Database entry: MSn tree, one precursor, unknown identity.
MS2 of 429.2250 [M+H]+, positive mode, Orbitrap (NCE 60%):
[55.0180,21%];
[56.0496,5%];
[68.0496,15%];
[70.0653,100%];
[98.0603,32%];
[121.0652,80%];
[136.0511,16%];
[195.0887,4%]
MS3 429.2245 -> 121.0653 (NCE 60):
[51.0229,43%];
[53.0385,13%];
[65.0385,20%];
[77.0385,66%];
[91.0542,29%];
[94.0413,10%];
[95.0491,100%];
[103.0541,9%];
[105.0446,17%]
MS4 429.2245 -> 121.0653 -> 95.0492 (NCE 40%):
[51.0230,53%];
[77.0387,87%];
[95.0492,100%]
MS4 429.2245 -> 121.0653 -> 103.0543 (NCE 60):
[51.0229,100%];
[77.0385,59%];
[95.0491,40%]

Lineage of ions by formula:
C21H29N6O4+ -(C13H20N6O3)-> C8H9O+ -(C2H2)-> C6H7O+
C21H29N6O4+ -(C13H20N6O3)-> C8H9O+ -(H2O)-> C8H7+
{"formula": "C21H28N6O4", "smiles": "CNC(=O)Cn1nc(NC(=O)NC(C)c2ccc(OCC(=O)NC3CC3)cc2)cc1C"}
